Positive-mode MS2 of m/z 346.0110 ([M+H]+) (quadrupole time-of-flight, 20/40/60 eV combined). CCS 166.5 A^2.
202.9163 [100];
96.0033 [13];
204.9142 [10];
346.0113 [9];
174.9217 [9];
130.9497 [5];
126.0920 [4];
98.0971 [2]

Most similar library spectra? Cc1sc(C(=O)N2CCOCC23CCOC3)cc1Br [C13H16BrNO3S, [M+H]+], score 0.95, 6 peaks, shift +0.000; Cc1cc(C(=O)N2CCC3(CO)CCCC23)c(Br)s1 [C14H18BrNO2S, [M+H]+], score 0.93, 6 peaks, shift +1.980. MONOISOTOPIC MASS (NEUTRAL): 345.0034. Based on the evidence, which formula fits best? C13H16BrNO3S. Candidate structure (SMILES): Cc1cc(C(=O)N2CC(C(=O)O)CCC2C)c(Br)s1.
